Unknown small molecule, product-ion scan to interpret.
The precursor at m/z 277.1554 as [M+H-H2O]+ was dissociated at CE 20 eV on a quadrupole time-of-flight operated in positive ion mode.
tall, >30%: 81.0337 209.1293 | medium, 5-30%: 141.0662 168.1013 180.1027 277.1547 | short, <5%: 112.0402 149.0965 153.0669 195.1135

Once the [M+H-H2O]+ adduct is accounted for, M = 277.1554 + 17.0033 = 294.1587 Da.
Candidates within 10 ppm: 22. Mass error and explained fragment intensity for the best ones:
C15H22N2O4 +2.5 ppm, 100%
C9H23N6O3P +6.0 ppm, 100%
C8H19FN8O3 +7.7 ppm, 100%
Result: C15H22N2O4 (+2.5 ppm, RDBE 6). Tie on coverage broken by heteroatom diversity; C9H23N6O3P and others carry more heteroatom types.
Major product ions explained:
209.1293 C11H17N2O2+, loss of C4H4O
180.1027 C10H14NO2+, loss of C5H7NO
168.1013 C9H14NO2+, loss of C6H7NO
141.0662 C6H9N2O2+, loss of C9H12O
81.0337 C5H5O+, loss of C10H16N2O2
Fragment-to-structure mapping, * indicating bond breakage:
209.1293 *CN1CC(C(=O)NCC(*)(C)CC)CC1=O
81.0337 *Cc1ccco1
Conclusion: 1-[(furan-2-yl)methyl]-N-(2-hydroxy-2-methylbutyl)-5-oxopyrrolidine-3-carboxamide, C15H22N2O4, CCC(C)(O)CNC(=O)C1CC(=O)N(Cc2ccco2)C1.
